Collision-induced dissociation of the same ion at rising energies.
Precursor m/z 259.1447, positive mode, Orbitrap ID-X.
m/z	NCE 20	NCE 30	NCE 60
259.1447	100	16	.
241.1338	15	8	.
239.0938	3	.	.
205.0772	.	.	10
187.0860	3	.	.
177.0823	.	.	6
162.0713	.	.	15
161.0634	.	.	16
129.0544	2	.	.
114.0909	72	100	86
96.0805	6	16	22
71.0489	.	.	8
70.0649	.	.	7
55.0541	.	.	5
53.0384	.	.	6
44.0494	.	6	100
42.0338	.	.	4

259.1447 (C15H19N2O2+) rules the low-energy spectrum, and 44.0494 (C2H6N+) rules the high-energy one.
1. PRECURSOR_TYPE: [M+H]+
2. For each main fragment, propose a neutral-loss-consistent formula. 241.1338 C15H17N2O+; 114.0909 C6H12NO+; 44.0494 C2H6N+
3. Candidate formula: C15H18N2O2
4. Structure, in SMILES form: OC1CCN(Cc2cc(-c3ccccc3)on2)CC1
